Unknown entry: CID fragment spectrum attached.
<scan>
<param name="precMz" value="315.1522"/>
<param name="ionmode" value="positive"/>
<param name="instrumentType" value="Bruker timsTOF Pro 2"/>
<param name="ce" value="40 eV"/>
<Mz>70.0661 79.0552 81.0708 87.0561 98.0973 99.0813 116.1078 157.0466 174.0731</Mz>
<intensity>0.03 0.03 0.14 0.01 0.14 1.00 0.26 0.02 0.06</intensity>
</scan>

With [M+H]+ as the ion type, we get M = 315.1522 - 1.0073 = 314.1449.
Mass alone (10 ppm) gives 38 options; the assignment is C15H20F2N2O3, error +2.3 ppm, RDBE 6.
Identify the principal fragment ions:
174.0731 C8H10F2NO+, loss of C7H11NO2
116.1078 C6H14NO+, loss of C9H7F2NO2
99.0813 C6H11O+, loss of C9H10F2N2O2
98.0973 C6H12N+, loss of C9H9F2NO3
81.0708 C6H9+, loss of C9H12F2N2O3
Fragment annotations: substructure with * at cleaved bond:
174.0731 *NCCOc1ccc(F)cc1F
116.1078 *NC(C)C1CCCO1
99.0813 *C(C)C1CCCO1
This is 1-[2-(2,4-difluorophenoxy)ethyl]-3-[1-(oxolan-2-yl)ethyl]urea (C15H20F2N2O3): c1(OCCNC(=O)NC(C)C2CCCO2)ccc(F)cc1F
